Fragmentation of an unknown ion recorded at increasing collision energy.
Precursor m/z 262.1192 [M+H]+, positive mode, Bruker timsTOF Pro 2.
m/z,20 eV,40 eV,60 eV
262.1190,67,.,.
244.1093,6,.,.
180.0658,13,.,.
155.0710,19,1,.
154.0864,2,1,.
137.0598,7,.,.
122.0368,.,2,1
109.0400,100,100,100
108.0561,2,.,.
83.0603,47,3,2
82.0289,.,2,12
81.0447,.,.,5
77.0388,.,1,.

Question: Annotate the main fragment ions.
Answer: 180.0658 C9H10NO3+, 109.0400 C5H5N2O+, 83.0603 C4H7N2+
Question: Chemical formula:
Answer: C13H15N3O3
Question: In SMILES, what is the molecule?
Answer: COc1cc(NC(=O)c2cnn(C)c2)cc(OC)c1
Question: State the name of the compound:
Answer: N-(3,5-dimethoxyphenyl)-1-methyl-1H-pyrazole-4-carboxamide
